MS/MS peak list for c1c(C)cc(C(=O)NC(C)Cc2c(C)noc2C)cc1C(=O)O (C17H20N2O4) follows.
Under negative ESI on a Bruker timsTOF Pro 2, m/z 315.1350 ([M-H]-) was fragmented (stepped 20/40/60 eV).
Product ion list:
mz,intensity
69.0337,3
110.0603,7
134.0606,22
148.0775,3
160.0769,11
271.1439,75
315.1347,100
CCS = 185.8
